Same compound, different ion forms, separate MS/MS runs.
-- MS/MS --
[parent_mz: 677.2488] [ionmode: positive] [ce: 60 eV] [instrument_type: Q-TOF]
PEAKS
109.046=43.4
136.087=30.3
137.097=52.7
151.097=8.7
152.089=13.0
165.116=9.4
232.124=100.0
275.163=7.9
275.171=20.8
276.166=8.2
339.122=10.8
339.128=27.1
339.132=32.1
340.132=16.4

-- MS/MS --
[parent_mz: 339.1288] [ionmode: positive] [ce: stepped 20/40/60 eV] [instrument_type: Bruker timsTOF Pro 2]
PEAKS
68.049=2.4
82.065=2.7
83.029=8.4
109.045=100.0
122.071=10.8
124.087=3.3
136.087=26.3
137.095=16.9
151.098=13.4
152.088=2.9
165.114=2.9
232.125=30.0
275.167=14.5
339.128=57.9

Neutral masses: 338.1208 from 677.2488 as [2M+H]+, 338.1215 from 339.1288 as [M+H]+.
Question: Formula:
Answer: C15H19FN4O2S
Question: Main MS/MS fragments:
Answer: from the [M+H]+ precursor, 151.098 C7H11N4+, 136.087 C7H10N3+, 124.087 C6H10N3+, 122.071 C6H8N3+, 109.045 C7H6F+
Question: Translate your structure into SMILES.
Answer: CN(Cc1nnc(C2CC2)n1C)S(=O)(=O)Cc1ccccc1F
